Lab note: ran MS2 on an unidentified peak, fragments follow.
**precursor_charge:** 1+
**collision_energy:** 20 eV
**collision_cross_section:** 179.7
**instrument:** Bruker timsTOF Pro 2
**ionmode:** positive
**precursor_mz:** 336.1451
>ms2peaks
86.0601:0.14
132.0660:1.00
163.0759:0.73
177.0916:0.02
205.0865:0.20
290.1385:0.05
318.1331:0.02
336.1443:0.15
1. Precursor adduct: [M+H]+
2. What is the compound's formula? C17H21NO6
3. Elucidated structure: O=C(O)C1COCCN1C(=O)CCc1ccc2c(c1)OCCCO2
4. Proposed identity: 4-[3-(3,4-dihydro-2H-1,5-benzodioxepin-7-yl)propanoyl]morpholine-3-carboxylic acid
